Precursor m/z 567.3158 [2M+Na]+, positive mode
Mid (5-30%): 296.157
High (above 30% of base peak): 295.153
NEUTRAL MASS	272.1637
FORMULA	C15H20N4O
PRECURSOR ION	C30H40N8NaO2+
INSTRUMENT	Bruker timsTOF Pro 2
COLLISION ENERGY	20 eV
CCS	246.9
